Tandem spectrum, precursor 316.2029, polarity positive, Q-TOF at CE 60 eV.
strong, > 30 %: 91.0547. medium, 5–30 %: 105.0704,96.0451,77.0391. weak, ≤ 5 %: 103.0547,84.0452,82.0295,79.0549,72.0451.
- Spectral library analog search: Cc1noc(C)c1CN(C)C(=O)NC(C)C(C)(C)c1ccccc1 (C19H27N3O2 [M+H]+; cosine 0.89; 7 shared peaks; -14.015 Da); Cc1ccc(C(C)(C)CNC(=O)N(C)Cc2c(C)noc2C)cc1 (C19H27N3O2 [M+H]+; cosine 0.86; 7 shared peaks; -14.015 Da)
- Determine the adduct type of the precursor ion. [M+H]+
- Which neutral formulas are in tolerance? C18H25N3O2 (+3.0 ppm), C12H27F2N3O4 (-4.2 ppm), C8H23F2N9O2 (+4.3 ppm); 19 CHNOPSFCl formulas within 10 ppm
- What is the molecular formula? C18H25N3O2
- Write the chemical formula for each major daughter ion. 105.0704 C8H9+; 96.0451 C5H6NO+; 91.0547 C7H7+; 79.0549 C6H7+; 77.0391 C6H5+
- SMILES: N(Cc1cc(C)no1)C(=O)NCC(Cc1ccccc1)C(C)C
